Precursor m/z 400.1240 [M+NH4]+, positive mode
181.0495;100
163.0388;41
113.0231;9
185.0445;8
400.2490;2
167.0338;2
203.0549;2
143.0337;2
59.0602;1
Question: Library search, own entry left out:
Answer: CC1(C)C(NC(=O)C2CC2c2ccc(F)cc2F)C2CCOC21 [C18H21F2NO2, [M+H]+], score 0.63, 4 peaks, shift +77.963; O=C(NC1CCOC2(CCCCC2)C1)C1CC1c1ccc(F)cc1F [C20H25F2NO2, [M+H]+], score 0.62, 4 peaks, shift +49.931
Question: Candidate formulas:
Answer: C17H18O10 (+0.5 ppm), C14H18F3N2O5P (-1.0 ppm), C12H15FN10S2 (-1.3 ppm), C13H18Cl2F2N6O (+3.8 ppm), C9H22ClF2N6O2PS (-4.6 ppm); 87 CHNOPSFCl formulas within 5 ppm
Question: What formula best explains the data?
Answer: C17H18O10
Question: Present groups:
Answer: carboxylic acid, ester, phenol, alcohol, benzene ring
Question: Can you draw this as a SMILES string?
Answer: O=C(C=Cc1ccc(O)c(O)c1)OC1C(O)C=C(C(=O)O)OC1C(O)CO
Question: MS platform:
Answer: Orbitrap ID-X
Question: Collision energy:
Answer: 15% (normalized)
